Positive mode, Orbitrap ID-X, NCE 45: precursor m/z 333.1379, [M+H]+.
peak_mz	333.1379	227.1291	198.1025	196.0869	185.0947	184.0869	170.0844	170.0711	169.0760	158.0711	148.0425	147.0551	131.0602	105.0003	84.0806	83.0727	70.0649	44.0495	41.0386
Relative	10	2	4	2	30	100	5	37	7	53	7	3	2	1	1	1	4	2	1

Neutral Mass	332.1307
Precursor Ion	C16H21N4O2S+
Formula	C16H20N4O2S
Rdbe	9
Groups	aniline nitrogen, sulfonamide, benzene ring
Smiles	C1(CN(C)S(=O)(=O)C2CC2)CN(c2cnc3ccccc3n2)C1
